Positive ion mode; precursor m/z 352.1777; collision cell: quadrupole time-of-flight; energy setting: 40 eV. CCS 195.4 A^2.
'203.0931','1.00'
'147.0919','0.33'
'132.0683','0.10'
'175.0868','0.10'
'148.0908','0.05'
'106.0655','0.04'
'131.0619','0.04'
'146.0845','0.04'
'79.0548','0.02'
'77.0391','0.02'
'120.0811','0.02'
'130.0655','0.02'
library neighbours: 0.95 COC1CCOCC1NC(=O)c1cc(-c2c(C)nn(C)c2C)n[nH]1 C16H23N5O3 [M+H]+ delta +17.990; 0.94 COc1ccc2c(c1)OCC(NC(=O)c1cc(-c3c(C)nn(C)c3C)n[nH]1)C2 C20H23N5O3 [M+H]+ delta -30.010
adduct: [M+H]+
formula: C19H21N5O2
fragments: 203.0931 C10H11N4O+; 106.0655 C7H8N+
smiles: c1c(-c2c(C)nn(C)c2C)n[nH]c1C(=O)NC1COc2ccccc2C1
